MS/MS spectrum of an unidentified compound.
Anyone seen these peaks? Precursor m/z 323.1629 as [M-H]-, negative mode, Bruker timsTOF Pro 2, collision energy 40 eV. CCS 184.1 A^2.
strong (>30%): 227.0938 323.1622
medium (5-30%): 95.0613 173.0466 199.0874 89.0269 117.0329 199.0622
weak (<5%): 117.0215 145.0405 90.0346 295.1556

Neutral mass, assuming [M-H]-: 323.1629 + 1.0073 = 324.1702 Da.
The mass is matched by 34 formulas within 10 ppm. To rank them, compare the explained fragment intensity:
C17H20N6O +1.0 ppm, 100%
C9H22ClFN10 +0.1 ppm, 96%
C10H25N6O4P +8.3 ppm, 72%
C14H29FN2OS2 -1.1 ppm, 69%
C9H21F5N6O +1.5 ppm, 56%
The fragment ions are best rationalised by C17H20N6O (delta +1.0 ppm, RDBE 11).
With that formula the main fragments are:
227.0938 C12H11N4O-, loss of C5H8N2
199.0622 C10H7N4O-, loss of C7H12N2
173.0466 C8H5N4O-, loss of C9H14N2
145.0405 C8H5N2O-, loss of C9H14N4
95.0613 C5H7N2-, loss of C12H12N4O
90.0346 C6H4N-, loss of C11H15N5O
89.0269 C6H3N-, loss of C11H16N5O
Substructures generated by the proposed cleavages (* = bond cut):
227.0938 *C1CCCN(C(=O)c2ccc3[nH]nnc3c2)C1
95.0613 *n1nc(C)cc1C
Solution: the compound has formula C17H20N6O and SMILES Cc1cc(C)n(C2CCCN(C(=O)c3ccc4[nH]nnc4c3)C2)n1.
Remember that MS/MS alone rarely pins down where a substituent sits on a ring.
